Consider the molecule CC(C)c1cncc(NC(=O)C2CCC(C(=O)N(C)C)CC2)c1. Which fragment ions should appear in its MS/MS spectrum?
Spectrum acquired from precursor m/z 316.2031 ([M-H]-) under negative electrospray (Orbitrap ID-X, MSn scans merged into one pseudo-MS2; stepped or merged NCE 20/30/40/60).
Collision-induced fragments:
92.051   0.03 C6H6N-
93.046   0.10 C5H5N2-
119.062   0.44 C7H7N2-
120.069   0.07 C7H8N2-
135.093   1.00 C8H11N2-
300.171   0.04 C17H22N3O2-
316.203   0.80 C18H26N3O2-
